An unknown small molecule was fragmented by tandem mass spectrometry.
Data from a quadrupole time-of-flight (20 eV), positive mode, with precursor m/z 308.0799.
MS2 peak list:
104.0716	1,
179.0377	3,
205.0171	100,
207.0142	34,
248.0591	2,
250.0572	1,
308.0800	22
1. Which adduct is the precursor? [M+H]+
2. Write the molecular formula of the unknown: C14H14ClN3O3
3. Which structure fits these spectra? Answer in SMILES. COC(=O)C(C)NC(=O)c1c[nH]nc1-c1ccccc1Cl
4. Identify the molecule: methyl (2S)-2-{[3-(2-chlorophenyl)-1H-pyrazol-4-yl]formamido}propanoate
